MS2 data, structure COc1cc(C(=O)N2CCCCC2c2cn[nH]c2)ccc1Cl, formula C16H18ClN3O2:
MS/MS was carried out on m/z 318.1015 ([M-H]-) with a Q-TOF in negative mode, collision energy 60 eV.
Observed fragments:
msms = {78.035: (4, "C5H4N-"), 91.019: (46, "C6H3O-"), 93.034: (3, "C6H5O-"), 93.045: (9, "C5H5N2-"), 105.046: (43, "C6H5N2-"), 106.053: (100, "C6H6N2-"), 117.046: (5, "C7H5N2-"), 118.028: 9, 119.037: 13, 119.060: 14, 119.063: 5, 125.987: 29, 126.995: (4, "C6H4ClO-"), 133.053: 4, 133.077: (11, "C8H9N2-"), 146.026: (39, "C8H4NO2-"), 160.040: (13, "C9H6NO2-"), 180.992: 8, 182.003: (24, "C8H5ClNO2-"), 196.015: 22}
